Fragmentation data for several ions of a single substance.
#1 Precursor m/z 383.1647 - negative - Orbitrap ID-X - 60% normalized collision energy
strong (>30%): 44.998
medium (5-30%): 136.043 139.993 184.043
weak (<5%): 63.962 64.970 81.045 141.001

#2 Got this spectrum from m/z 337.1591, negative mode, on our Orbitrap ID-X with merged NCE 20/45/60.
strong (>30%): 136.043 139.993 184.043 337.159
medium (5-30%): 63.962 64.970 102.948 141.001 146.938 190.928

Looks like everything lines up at 338.1665 from 383.1647 as [M+HCOO]-, 338.1664 from 337.1591 as [M-H]- neutral.
Formula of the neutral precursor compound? C17H26N2O3S. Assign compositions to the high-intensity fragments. from the [M-H]- precursor, 184.043 C8H10NO2S-; 139.993 C6H4O2S-; 136.043 C4H10NO2S-; 64.970 HO2S-; 63.962 O2S-. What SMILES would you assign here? CCN(CC)S(=O)(=O)c1ccc(C(=O)NC2CCCCC2)cc1. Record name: N-cyclohexyl-4-(diethylsulfamoyl)benzamide.
